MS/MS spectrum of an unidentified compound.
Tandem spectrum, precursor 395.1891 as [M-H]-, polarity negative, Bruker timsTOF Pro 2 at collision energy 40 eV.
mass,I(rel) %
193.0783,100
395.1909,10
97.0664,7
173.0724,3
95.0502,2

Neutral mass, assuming [M-H]-: 395.1891 + 1.0073 = 396.1964 Da.
Candidate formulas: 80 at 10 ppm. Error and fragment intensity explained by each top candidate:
C22H25FN4O2 +0.6 ppm, 100%
C23H29N2O2P -0.7 ppm, 100%
C25H24N4O +3.4 ppm, 100%
Both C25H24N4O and C22H25FN4O2 rationalize the MS/MS pattern to the same extent, and the correct formula is C22H25FN4O2 (+0.6 ppm, RDBE 12).
Fragment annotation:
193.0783 C10H10FN2O-, loss of C12H14N2O
173.0724 C10H9N2O-, loss of C12H15FN2O
97.0664 C6H9O-, loss of C16H15FN4O
Candidate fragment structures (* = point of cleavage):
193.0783 *Nc1ccc(F)c(N2CCCC2=O)c1
173.0724 *Nc1ccc(*)c(N2CCCC2=O)c1
Correct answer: O=C(Nc1ccc(F)c(N2CCCC2=O)c1)C1CCCCN1Cc1cccnc1 with formula C22H25FN4O2
A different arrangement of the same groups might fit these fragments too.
